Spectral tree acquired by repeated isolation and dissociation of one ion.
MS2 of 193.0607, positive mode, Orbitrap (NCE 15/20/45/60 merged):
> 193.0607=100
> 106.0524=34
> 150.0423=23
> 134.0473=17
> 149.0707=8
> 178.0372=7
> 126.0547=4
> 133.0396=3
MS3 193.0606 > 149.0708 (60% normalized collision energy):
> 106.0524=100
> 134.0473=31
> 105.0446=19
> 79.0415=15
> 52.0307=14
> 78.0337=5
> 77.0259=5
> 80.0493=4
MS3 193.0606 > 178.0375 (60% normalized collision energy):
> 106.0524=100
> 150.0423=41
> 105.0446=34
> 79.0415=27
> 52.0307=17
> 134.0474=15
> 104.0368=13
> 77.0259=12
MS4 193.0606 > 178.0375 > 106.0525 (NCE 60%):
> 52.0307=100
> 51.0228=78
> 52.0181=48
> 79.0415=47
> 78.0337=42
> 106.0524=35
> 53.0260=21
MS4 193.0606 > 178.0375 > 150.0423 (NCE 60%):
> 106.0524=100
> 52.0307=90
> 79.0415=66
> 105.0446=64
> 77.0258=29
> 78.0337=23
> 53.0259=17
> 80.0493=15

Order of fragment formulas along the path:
C9H9N2O3+ -(CO2)-> C8H9N2O+
C9H9N2O3+ -(CH3)-> C8H6N2O3+ -(C2O3)-> C6H6N2+
C9H9N2O3+ -(CH3)-> C8H6N2O3+ -(CO)-> C7H6N2O2+
adduct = [M+H]+
formula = C9H8N2O3
name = 7-METHOXYIMIDAZO[1,2-A]PYRIDINE-3-CARBOXYLIC ACID
smiles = COc1ccn2c(C(=O)O)cnc2c1
